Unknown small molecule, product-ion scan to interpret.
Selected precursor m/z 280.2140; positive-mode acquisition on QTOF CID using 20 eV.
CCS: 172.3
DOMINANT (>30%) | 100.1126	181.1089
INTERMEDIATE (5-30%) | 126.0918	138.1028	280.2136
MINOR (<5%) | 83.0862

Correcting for [M+H]+, the parent compound comes out at 280.2140 - 1.0073 = 279.2067 Da.
Of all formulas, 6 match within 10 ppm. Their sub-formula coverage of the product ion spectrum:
C14H25N5O +2.9 ppm, 100%
C12H30N3O2P -3.0 ppm, 88%
C13H30ClN3O -3.6 ppm, 87%
C13H29NO5 +7.7 ppm, 87%
Final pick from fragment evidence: C14H25N5O, at +2.9 ppm, RDBE 5.
Interpretation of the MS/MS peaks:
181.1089 C8H13N4O+, loss of C6H13N
138.1028 C7H12N3+, loss of C7H14N2O
126.0918 C7H12NO+, loss of C7H14N4
100.1126 C6H14N+, loss of C8H12N4O
Product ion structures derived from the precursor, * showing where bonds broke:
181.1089 *C(=O)NCc1n[nH]c(C(C)(C)C)n1
138.1028 *Cc1n[nH]c(C(C)(C)C)n1
126.0918 *C(=O)N1CCCC(C)C1
100.1126 *N1CCCC(C)C1
The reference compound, CC1CCCN(C(=O)NCc2n[nH]c(C(C)(C)C)n2)C1, has the formula C14H25N5O.
A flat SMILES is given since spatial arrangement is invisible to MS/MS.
